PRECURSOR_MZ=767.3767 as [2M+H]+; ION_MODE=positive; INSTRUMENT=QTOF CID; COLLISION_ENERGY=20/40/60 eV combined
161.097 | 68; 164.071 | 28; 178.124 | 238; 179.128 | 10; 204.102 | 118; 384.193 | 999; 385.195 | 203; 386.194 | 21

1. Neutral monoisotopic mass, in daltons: 383.1845
2. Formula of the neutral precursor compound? C21H25N3O4
3. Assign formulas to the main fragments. 384.193 C21H26N3O4+, 204.102 C12H14NO2+, 178.124 C11H16NO+, 161.097 C11H13O+
4. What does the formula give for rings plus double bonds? 11
5. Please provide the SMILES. COc1ccccc1C1CCN(C(=O)NCc2cccc(OCC(N)=O)c2)C1
